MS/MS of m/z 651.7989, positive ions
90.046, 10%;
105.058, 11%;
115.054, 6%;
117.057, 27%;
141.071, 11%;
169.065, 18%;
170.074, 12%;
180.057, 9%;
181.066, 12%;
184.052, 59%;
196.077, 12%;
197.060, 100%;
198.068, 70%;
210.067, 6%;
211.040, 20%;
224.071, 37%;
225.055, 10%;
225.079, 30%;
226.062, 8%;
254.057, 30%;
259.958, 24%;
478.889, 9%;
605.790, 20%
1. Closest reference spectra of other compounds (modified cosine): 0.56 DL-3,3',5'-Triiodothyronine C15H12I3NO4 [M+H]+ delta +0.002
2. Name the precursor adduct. [M+H]+
3. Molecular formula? C15H12I3NO4
4. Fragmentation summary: 478.889 C14H11I2NO2+; 259.958 C8H7INO+
5. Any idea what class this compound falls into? Carboxylic acids and derivatives / Amino acids, peptides, and analogues
6. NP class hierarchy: Amino acids and Peptides / Small peptides
7. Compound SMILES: NC(Cc1cc(I)c(Oc2ccc(O)c(I)c2)c(I)c1)C(=O)O
8. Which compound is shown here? liothyronine
9. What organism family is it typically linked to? Hominidae
10. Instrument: Orbitrap ID-X, MSn scans merged into one pseudo-MS2
11. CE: stepped or merged NCE 20/30/40/60
